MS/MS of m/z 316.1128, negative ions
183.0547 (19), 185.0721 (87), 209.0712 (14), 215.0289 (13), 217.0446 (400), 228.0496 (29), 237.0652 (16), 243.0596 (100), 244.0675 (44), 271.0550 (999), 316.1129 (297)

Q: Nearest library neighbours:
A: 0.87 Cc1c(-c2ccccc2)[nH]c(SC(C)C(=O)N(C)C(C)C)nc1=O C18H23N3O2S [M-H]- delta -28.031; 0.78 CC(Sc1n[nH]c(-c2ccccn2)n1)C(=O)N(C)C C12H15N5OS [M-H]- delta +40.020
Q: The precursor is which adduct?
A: [M-H]-
Q: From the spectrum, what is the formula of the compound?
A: C16H19N3O2S
Q: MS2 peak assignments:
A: 271.0550 C14H11N2O2S-, 244.0675 C13H12N2OS-, 243.0596 C13H11N2OS-, 217.0446 C11H9N2OS-, 185.0721 C11H9N2O-
Q: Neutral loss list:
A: C2H7N (dimethylamine or ethylamine) to 271.0550
Q: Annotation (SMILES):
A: Cc1c(-c2ccccc2)[nH]c(SC(C)C(=O)N(C)C)nc1=O
Q: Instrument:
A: Bruker timsTOF Pro 2
Q: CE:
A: stepped 20/40/60 eV
Q: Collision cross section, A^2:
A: 182.4
